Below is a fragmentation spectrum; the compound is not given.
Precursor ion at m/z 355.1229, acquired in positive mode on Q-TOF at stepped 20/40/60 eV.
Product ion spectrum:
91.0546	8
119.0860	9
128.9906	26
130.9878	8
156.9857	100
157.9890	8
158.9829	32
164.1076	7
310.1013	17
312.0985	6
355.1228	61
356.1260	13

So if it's [M+H]+, the molecule itself is 355.1229 - 1.0073 = 354.1156 Da.
Accurate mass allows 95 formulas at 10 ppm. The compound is C17H20ClFN2O3 (+2.8 ppm, 8 rings plus double bonds).
Proposed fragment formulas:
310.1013 C16H18ClFNO2+, loss of formamide (or NH3 + CO) (CH3NO)
156.9857 C7H3ClFO+, loss of C10H18N2O2
128.9906 C6H3ClF+, loss of C11H18N2O3
119.0860 C9H11+, loss of C8H10ClFN2O3
91.0546 C7H7+, loss of C10H14ClFN2O3
Fragment-to-structure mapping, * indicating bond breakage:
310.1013 *C1CCC(C2CCN(C(=O)c3cc(F)ccc3Cl)CC2)O1
156.9857 *C(=O)c1cc(F)ccc1Cl
128.9906 *c1cc(F)ccc1Cl
Structure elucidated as NC(=O)C1CCC(C2CCN(C(=O)c3cc(F)ccc3Cl)CC2)O1; its formula is C17H20ClFN2O3.
